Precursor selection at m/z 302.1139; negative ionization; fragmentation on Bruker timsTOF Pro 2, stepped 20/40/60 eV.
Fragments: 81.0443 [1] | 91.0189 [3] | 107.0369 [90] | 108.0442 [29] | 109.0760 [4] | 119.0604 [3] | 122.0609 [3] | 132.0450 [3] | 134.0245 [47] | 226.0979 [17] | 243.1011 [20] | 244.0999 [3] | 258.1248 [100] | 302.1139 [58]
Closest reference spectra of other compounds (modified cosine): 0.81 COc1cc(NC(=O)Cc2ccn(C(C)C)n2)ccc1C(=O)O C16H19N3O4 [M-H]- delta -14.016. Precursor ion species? [M-H]-. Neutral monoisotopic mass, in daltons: 303.1219. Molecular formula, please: C15H17N3O4. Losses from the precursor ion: CO2 (carbon dioxide) to 258.1248. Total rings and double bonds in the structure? 9. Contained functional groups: carboxylic acid, amide, methoxy, benzene ring, pyrazole. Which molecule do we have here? 3-methoxy-4-[3-(1-methyl-1H-pyrazol-4-yl)propanamido]benzoic acid. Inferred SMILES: COc1cc(C(=O)O)ccc1NC(=O)CCc1cnn(C)c1.
